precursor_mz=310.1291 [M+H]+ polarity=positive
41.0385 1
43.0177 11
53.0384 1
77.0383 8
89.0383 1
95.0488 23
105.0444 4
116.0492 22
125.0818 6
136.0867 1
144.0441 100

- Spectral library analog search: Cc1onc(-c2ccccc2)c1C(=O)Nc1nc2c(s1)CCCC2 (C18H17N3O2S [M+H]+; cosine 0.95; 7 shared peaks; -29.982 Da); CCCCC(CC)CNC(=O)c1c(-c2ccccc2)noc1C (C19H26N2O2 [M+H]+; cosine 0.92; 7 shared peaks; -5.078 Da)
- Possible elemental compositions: C11H15F4N5O (+1.8 ppm), C16H15N5O2 (-2.4 ppm), C9H20FN7S2 (+4.1 ppm); 15 CHNOPSFCl formulas within 5 ppm
- State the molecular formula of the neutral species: C16H15N5O2
- What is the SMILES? Cc1onc(-c2ccccc2)c1C(=O)Nc1nncn1C1CC1
- MS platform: Orbitrap ID-X
- Energy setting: NCE 60%
